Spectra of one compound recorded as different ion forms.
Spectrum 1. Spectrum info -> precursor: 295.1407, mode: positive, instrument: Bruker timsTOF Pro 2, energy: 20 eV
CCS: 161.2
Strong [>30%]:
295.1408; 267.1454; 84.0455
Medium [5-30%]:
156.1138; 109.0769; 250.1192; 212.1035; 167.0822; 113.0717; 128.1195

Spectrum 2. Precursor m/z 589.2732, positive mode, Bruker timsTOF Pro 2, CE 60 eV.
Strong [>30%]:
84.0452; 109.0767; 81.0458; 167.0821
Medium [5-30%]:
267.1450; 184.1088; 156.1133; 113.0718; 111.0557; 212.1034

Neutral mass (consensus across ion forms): 294.1334 from 295.1407 as [M+H]+, 294.1330 from 589.2732 as [2M+H]+
FORMULA	C13H18N4O4
FRAGMENTS	from the [2M+H]+ precursor, 267.1450 C12H19N4O3+; 167.0821 C8H11N2O2+; 109.0767 C6H9N2+; 84.0452 C4H6NO+; 81.0458 C4H5N2+
SMILES	C(OC1CN(C(=O)C2CCC(=O)N2)C1)c1nc(CC)no1
